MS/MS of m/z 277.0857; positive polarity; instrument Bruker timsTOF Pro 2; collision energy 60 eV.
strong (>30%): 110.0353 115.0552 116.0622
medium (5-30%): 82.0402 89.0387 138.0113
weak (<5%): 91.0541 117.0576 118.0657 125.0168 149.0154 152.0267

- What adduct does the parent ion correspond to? [M+H]+
- Determine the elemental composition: C13H13ClN4O
- Anyone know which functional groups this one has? urea; benzene ring; pyrazole; aryl chloride
- Identify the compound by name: 3-[1-(3-chlorophenyl)cyclopropyl]-1-(1H-pyrazol-4-yl)urea
- Structure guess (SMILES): O=C(Nc1cn[nH]c1)NC1(c2cccc(Cl)c2)CC1
